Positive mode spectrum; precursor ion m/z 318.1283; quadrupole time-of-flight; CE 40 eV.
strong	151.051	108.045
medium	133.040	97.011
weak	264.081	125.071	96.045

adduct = [M+H]+
fragments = 264.081 C12H14N3O2S+; 151.051 C7H7N2O2+; 133.040 C7H5N2O+; 108.045 C6H6NO+; 97.011 C5H5S+
formula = C16H19N3O2S
smiles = O=C(NCc1ccc(OCC2CC2)nc1)NCc1cccs1
